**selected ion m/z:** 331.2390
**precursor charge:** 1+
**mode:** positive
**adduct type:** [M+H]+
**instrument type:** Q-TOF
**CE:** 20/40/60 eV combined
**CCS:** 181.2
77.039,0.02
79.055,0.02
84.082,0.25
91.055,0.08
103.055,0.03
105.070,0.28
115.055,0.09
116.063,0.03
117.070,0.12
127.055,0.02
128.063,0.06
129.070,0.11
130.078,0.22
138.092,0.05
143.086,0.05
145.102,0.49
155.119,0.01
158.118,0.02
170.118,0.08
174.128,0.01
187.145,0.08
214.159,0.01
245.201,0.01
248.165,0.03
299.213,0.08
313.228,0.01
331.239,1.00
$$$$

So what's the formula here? C20H30N2O2
Any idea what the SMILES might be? COCCC(=O)N1CCC(NC2CC(c3cccc(C)c3)C2)CC1
